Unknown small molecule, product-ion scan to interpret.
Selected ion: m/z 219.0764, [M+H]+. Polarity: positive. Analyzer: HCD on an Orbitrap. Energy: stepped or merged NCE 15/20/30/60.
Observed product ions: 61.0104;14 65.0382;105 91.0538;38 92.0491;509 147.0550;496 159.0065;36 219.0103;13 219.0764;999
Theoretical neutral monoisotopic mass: 218.0691
What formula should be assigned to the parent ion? C11H11N2O3+
Major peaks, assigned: 147.0550 C8H7N2O+
State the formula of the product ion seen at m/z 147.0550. C8H7N2O+
For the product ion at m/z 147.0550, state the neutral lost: C3H4O2
Anyone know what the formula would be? C11H10N2O3
Equivalents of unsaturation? 8
Notes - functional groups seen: carboxylic acid; benzene ring
In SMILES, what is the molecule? O=C(O)CCn1ncc(=O)c2ccccc21
Compound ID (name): 3-(4-oxocinnolin-1(4H)-yl)propanoic acid
